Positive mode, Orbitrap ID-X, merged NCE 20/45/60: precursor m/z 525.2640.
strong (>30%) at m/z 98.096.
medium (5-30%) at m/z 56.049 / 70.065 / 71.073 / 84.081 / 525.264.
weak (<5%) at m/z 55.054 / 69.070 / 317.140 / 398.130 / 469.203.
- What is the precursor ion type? [M+H]+
- Molecular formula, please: C27H36N6O3S
- Identified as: Fedratinib
- Assigned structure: Cc1cnc(Nc2ccc(OCCN3CCCC3)cc2)nc1Nc1cccc(S(=O)(=O)NC(C)(C)C)c1
